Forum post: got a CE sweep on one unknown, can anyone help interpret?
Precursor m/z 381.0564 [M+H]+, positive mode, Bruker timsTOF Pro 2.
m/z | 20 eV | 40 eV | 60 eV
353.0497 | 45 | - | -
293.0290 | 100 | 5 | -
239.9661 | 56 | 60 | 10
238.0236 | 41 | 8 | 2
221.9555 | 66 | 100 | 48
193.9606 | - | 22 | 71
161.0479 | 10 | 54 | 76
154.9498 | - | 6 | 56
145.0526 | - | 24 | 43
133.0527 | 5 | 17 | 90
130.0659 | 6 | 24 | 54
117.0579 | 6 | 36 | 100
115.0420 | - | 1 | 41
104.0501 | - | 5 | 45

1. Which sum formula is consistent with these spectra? C15H17BrN4O3
2. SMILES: CC(C)N(CCC(=O)O)C(=O)c1cn(-c2ccccc2Br)nn1
